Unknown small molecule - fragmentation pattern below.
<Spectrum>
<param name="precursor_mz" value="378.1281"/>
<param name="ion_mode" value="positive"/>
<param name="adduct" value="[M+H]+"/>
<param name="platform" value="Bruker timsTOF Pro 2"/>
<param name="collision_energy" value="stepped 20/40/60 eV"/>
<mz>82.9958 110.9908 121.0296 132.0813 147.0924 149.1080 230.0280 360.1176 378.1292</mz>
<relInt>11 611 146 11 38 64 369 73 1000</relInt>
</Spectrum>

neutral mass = 377.1198
precursor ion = C21H20N3O2S+
fragments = 360.1176 C21H18N3OS+; 230.0280 C12H8NO2S+; 110.9908 C5H3OS+
neutral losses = H2O (water) to 360.1176
formula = C21H19N3O2S
rdbe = 14
groups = amide, benzene ring, pyridine, pyrrolidine, thiophene
smiles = O=C(Nc1ccc(C(=O)N2CCCC2c2cccnc2)cc1)c1cccs1
